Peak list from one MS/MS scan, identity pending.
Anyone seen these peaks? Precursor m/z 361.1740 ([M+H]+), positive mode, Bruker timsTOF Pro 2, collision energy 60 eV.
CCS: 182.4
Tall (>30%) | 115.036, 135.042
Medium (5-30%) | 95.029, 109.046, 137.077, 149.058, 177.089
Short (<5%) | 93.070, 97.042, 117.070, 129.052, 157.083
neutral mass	360.1661
precursor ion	C17H24F3N2O3+
fragments	177.089 C9H12F3+, 135.042 C6H6F3+, 115.036 C6H5F2+
formula	C17H23F3N2O3
smiles	CC(C)N1C(=O)CC(NC(=O)C2C3CCC(CC3)C2C(F)(F)F)C1=O
